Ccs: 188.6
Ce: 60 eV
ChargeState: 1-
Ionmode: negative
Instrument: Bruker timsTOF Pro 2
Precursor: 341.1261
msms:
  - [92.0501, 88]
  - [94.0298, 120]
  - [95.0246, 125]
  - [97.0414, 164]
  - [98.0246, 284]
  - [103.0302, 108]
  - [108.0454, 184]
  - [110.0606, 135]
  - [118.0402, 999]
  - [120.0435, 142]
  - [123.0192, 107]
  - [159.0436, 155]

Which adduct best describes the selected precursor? [M-H]-. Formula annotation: C17H18N4O4. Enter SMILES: C(Cc1nc(-c2ccccn2)no1)C(=O)NC(CCO)c1ccco1.
